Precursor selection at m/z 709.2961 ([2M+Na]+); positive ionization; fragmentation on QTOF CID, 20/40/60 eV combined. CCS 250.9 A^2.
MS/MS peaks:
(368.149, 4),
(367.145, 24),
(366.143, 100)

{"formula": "C18H21N3O4"}
